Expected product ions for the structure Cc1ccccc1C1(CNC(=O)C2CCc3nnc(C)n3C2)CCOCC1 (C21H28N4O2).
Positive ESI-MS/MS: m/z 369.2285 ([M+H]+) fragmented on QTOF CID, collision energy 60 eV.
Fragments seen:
up to 5%: 115.0547,119.0496,124.0872,131.0857,134.0717,164.0822 | 5 to 30%: 91.0549,110.0717,117.0703,128.0627,129.0697,143.0860 | over 30%: 105.0704,136.0873
